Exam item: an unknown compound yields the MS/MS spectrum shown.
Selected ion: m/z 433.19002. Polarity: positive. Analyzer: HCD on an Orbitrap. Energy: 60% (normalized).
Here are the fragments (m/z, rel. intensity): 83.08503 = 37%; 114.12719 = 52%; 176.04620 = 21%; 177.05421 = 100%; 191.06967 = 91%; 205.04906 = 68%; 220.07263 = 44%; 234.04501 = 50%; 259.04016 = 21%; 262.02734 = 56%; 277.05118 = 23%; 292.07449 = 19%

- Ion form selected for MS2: [M+H]+
- So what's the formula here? C21H28N4O4S
- Candidate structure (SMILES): C1CCCCC1N(C)C(c1ccc(OC)c(OC)c1OC)c1sc2ncnn2c1O
